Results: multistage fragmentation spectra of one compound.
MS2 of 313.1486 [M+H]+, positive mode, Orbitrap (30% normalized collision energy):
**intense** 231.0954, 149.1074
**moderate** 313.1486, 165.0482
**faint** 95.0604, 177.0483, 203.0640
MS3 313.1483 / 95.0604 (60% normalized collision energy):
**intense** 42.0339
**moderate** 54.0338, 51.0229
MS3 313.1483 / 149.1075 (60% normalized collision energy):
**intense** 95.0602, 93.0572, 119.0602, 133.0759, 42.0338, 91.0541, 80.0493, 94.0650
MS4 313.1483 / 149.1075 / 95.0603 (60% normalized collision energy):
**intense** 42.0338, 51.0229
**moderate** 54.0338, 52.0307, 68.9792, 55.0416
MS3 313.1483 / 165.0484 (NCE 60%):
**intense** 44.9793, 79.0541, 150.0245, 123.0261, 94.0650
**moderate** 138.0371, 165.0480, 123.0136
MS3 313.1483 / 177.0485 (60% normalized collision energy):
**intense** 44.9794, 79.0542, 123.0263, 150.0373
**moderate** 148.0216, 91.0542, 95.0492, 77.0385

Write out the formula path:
C17H21N4S+, minus C12H14N2S gives C5H7N2+
C17H21N4S+, minus C8H8N2S gives C9H13N2+, minus C4H6 gives C5H7N2+
C17H21N4S+, minus C9H12N2 gives C8H9N2S+
C17H21N4S+, minus C8H12N2 gives C9H9N2S+
Formula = C17H20N4S
Smiles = Cc1cccc2sc(N3CCCCC3c3cnn(C)c3)nc12
